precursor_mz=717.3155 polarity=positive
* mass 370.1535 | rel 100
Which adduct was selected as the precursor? [2M+Na]+. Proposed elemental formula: C21H21N3O2. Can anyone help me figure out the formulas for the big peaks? 370.1535 C21H21N3NaO2+. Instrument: Bruker timsTOF Pro 2. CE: 40 eV. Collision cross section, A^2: 257.4.
